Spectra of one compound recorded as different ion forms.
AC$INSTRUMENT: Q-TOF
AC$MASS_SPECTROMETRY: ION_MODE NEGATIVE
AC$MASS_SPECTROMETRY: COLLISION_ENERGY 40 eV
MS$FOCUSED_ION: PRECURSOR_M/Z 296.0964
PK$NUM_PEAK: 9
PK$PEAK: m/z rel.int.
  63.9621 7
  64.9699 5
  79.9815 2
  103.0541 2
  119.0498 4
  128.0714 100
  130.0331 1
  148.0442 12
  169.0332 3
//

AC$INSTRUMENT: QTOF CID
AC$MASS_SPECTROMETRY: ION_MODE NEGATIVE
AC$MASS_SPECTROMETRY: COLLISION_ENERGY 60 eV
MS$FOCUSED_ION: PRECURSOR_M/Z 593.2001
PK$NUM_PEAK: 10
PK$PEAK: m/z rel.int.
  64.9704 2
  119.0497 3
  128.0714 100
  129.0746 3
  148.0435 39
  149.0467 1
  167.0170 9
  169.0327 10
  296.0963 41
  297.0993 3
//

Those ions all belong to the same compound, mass 297.1037 from 296.0964 as [M-H]-, 297.1037 from 593.2001 as [2M-H]-.
1. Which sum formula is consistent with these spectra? C14H19NO4S
2. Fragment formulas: from the [2M-H]- precursor, 296.0963 C14H18NO4S-; 169.0327 C8H9O2S-; 167.0170 C8H7O2S-; 148.0435 C5H10NO2S-; 128.0714 C6H10NO2-
3. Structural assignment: O=S(=O)(CCc1ccccc1)N1CCC(C(=O)O)CC1
4. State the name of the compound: 1-(2-phenylethanesulfonyl)piperidine-4-carboxylic acid
